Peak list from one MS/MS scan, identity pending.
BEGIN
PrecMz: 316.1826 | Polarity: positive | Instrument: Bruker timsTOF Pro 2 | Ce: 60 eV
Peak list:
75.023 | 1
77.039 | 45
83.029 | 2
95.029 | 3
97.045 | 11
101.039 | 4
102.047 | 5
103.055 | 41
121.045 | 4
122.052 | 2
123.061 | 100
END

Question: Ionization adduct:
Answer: [M+H]+
Question: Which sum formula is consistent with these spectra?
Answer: C18H22FN3O
Question: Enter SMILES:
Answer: Cc1ccc(F)c(Cn2nc(C)c(C3CCCC(=O)N3)c2C)c1
